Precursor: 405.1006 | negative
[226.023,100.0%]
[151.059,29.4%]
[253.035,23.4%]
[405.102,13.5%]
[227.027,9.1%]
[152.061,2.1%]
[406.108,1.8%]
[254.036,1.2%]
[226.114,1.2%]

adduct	[M-H]-
neutral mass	406.1075
formula	C19H17F3N4OS
fragments	253.035 C10H4F3N4O-, 151.059 C9H11S-
smiles	CC1CCc2sc(C(=O)Nc3ccc(-n4cncn4)cc3C(F)(F)F)cc2C1
instrument	Bruker timsTOF Pro 2
collision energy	40 eV
ccs	197.8
